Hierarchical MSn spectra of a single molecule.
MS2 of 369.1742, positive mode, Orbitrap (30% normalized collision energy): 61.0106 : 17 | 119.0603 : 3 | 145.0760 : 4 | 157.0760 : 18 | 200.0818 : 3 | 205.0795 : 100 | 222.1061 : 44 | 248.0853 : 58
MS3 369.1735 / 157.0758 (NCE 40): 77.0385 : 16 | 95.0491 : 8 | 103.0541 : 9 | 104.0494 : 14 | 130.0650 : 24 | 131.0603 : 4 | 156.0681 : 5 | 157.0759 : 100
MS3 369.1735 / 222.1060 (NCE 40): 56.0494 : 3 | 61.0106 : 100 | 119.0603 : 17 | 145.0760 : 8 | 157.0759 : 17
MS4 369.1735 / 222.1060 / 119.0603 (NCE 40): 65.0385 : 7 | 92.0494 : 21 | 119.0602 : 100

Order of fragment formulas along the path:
C20H25N4OS+, minus C10H16N2OS gives C10H9N2+
C20H25N4OS+, minus C9H9NO gives C11H16N3S+, minus C4H9NS gives C7H7N2+
1. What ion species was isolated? [M+H]+
2. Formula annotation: C20H24N4OS
3. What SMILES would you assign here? CSCCC(NC(=O)NCCc1ccccc1)c1nc2ccccc2[nH]1
